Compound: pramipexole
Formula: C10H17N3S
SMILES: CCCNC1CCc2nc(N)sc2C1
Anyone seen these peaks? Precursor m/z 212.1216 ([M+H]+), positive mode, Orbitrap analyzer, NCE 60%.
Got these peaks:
111.0261 (100), 153.0481 (64, C7H9N2S+), 67.0539 (56, C5H7+), 126.0371 (56, C6H8NS+), 94.0649 (45), 95.0489 (26), 99.0261 (24), 151.0325 (14, C7H7N2S+), 127.0323 (12, C5H7N2S+), 82.0649 (11, C5H8N+), 44.9792 (9), 105.0446 (9)
